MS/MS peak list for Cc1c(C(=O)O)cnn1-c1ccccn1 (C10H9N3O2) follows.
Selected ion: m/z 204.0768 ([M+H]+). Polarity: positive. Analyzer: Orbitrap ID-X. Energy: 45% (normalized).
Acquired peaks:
major, over 30%: 78.0337, 96.0442, 117.0572. moderate, 5 to 30%: 51.0229, 109.0395, 110.0599, 119.0602, 160.0868, 186.0661, 204.0767. minor, up to 5%: 130.0650, 143.0604.
